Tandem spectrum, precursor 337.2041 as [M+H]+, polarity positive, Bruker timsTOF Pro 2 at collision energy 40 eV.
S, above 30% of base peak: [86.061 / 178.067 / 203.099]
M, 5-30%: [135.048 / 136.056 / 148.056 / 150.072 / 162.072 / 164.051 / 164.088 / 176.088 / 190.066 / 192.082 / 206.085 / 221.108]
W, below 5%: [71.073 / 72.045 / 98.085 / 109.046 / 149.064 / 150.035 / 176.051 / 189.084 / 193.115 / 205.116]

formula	C17H25FN4O2
smiles	CC(C)N(CC(N)=O)C(=O)c1cc(F)ccc1N1CCN(C)CC1
